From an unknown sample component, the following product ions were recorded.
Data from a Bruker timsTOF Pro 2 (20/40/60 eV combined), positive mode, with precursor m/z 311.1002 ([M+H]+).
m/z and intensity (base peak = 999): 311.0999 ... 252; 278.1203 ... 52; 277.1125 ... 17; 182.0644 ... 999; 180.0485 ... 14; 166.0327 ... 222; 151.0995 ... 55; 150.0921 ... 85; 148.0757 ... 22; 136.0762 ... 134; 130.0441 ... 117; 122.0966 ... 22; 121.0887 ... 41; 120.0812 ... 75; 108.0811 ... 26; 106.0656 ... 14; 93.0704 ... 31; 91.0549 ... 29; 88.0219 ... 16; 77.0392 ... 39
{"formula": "C13H18N4OS2", "smiles": "c1(SCc2ncc(C)c(OC)c2C)nnc(N(C)C)s1", "name": "5-{[(4-methoxy-3,5-dimethylpyridin-2-yl)methyl]sulfanyl}-N,N-dimethyl-1,3,4-thiadiazol-2-amine"}
